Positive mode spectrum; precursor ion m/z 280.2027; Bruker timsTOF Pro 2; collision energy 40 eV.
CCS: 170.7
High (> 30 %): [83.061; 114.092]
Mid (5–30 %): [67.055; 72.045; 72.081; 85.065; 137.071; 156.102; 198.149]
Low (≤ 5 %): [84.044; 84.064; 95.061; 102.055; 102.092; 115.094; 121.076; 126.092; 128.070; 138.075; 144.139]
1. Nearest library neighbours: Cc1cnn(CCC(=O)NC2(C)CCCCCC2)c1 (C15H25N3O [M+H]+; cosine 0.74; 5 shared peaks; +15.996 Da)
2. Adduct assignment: [M+H]+
3. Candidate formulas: C8H25N9S (+0.2 ppm), C15H25N3O2 (+2.7 ppm), C14H30ClNO2 (-3.9 ppm), C12H29N3O2S (-9.4 ppm); 8 CHNOPSFCl formulas within 10 ppm
4. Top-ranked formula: C15H25N3O2
5. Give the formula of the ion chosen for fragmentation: C15H26N3O2+
6. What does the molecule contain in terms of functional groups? amide; pyrazole
7. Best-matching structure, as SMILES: Cc1cnn(CCC(=O)N(C(C)C)C2CCOCC2)c1
